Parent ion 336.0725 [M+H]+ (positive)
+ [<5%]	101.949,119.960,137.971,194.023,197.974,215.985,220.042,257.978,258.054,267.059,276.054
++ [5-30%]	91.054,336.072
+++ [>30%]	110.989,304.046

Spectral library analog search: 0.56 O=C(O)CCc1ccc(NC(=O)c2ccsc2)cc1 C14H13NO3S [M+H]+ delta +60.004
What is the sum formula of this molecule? C16H17NO3S2
Exercise: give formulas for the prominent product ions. 304.046 C15H14NO2S2+; 220.042 C11H10NO2S+; 110.989 C5H3OS+
Which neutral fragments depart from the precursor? CH4O (methanol) to 304.046
Canonical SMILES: COC(=O)c1c(NC(=O)c2cccs2)sc2c1CCC(C)C2
Instrument: Orbitrap ID-X
Energy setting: stepped or merged NCE 20/30/60
